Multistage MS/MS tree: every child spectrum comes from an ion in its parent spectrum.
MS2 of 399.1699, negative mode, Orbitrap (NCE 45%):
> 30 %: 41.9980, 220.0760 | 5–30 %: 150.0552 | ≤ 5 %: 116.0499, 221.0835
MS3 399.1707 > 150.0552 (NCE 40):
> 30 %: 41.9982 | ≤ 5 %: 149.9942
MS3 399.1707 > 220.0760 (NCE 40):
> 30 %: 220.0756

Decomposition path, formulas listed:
C25H23N2O3- -(C17H15NO)-> C8H8NO2-
C25H23N2O3- -(C10H13NO2)-> C15H10NO-
1. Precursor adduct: [M-H]-
2. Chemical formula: C25H24N2O3
3. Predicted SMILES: COc1ccc(C(CNC(=O)c2ccccc2OC)c2c[nH]c3ccccc23)cc1
